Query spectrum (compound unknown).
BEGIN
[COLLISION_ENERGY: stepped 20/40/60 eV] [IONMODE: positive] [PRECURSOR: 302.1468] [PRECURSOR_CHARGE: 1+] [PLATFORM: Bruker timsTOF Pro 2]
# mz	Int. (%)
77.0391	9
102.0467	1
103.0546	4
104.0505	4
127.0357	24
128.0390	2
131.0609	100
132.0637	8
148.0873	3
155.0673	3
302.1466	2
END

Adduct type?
[M+H]+
Which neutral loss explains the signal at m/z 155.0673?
C8H9N3
Write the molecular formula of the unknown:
C17H17F2N3
Name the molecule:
[1-(2,5-difluorophenyl)propyl][(1H-indazol-6-yl)methyl]amine
Inferred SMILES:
CCC(NCc1ccc2cn[nH]c2c1)c1cc(F)ccc1F
